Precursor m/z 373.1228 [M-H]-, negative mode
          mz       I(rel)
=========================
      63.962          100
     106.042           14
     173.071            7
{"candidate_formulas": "C19H22N2O4S (+0.1 ppm), C20H15FN6O (+2.5 ppm), C9H24Cl2N10S (+4.7 ppm); 62 CHNOPSFCl formulas within 5 ppm", "formula": "C19H22N2O4S", "smiles": "CCOc1ccc(CC(=O)Nc2ccc(N3CCCS3(=O)=O)cc2)cc1", "instrument": "Orbitrap ID-X", "collision_energy": "60% (normalized)"}
